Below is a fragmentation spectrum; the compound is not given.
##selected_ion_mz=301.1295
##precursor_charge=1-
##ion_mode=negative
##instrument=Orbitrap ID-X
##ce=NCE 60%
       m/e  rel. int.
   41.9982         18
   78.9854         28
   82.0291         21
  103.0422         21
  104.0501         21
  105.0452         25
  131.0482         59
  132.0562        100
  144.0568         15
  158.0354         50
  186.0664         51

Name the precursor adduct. [M-H]-. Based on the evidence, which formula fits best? C15H18N4O3. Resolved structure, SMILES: COCCN1CC(C(=O)Nc2ccc3[nH]ncc3c2)CC1=O.
